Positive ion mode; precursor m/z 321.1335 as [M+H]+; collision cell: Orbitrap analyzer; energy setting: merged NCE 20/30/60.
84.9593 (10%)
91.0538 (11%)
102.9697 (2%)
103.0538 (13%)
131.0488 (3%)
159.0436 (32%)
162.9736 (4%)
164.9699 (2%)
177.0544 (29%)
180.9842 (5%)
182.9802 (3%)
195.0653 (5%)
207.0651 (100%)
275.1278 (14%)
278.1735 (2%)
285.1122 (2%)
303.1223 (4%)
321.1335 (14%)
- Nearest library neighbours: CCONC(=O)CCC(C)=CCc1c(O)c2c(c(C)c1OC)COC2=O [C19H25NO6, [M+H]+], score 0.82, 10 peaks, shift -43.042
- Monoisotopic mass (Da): 320.1260
- Give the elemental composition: C17H20O6
- Which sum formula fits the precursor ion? C17H21O6+
- Exercise: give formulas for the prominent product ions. 303.1223 C17H19O5+; 275.1278 C16H19O4+; 207.0651 C11H11O4+; 195.0653 C10H11O4+; 177.0544 C10H9O3+; 159.0436 C10H7O2+; 103.0538 C8H7+; 91.0538 C7H7+
- Which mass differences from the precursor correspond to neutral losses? H2O (water) to 303.1223, CH2O2 (formic acid (or H2O + CO)) to 275.1278
- Which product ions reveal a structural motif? 91.0538 = benzyl/tropylium
- Class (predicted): Isobenzofuranones
- Pathway/superclass/class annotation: Polyketides / Cyclic polyketides / Phthalide derivatives
- Inferred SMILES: COc1c(C)c2c(c(O)c1CC=C(C)CCC(=O)O)C(=O)OC2
- Name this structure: mycophenolic acid
